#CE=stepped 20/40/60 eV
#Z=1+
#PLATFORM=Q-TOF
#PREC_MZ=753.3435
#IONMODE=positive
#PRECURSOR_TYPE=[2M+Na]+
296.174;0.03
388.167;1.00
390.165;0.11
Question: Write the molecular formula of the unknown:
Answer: C18H27N3O3S
Question: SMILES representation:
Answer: CN(C)c1cccc(C2CCCN2C(=O)CCN2CCCS2(=O)=O)c1
